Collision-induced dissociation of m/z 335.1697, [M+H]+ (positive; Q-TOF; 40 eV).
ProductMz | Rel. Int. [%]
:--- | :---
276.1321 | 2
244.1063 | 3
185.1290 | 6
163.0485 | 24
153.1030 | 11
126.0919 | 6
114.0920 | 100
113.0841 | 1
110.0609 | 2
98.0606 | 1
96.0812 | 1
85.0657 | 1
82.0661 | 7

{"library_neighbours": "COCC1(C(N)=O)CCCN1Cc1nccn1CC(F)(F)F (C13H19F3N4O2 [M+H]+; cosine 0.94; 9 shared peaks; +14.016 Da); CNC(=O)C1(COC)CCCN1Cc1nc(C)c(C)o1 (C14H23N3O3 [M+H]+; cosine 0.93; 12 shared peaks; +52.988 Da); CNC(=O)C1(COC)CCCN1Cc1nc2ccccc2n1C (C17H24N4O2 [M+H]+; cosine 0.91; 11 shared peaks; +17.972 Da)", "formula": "C14H21F3N4O2", "fragments": "163.0485 C6H6F3N2+; 114.0920 C6H12NO+; 82.0661 C5H8N+", "rdbe": "5", "groups": "amide, methoxy, tertiary amine, pyrrolidine, imidazole, trifluoromethyl", "smiles": "CNC(=O)C1(COC)CCCN1Cc1nccn1CC(F)(F)F"}
